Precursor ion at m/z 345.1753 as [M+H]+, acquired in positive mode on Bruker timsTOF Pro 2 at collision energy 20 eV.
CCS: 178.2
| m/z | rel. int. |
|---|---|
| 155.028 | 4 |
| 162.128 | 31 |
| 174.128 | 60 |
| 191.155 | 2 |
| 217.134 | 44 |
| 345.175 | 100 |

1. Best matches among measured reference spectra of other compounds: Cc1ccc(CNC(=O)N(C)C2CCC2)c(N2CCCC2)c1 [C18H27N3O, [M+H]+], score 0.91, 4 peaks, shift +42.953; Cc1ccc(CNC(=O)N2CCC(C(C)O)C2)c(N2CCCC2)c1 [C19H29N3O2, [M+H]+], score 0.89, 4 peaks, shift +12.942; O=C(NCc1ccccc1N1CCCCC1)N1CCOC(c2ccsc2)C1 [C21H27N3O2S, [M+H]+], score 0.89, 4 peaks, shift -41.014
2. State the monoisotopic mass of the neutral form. 344.1671
3. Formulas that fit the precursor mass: C23H21FN2 (-2.5 ppm), C17H29ClN2OS (-2.6 ppm), C18H24N4OS (+2.7 ppm), C12H27Cl2FN6 (+6.4 ppm), C17H23F3N2O2 (-9.1 ppm); 50 CHNOPSFCl formulas within 10 ppm
4. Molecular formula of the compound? C18H24N4OS
5. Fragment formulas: 217.134 C13H17N2O+, 174.128 C12H16N+, 162.128 C11H16N+, 155.028 C6H7N2OS+
6. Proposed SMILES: Cc1ncsc1CNC(=O)NCc1ccccc1N1CCCCC1
